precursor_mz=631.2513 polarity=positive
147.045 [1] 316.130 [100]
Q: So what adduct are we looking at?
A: [2M+H]+
Q: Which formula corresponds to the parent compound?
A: C16H17N3O4
Q: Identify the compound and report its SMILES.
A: O=C(NC1COCC1Oc1cn[nH]c1)c1ccc2c(c1)COC2
Q: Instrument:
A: Bruker timsTOF Pro 2
Q: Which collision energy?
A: 20 eV
Q: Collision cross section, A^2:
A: 237.2
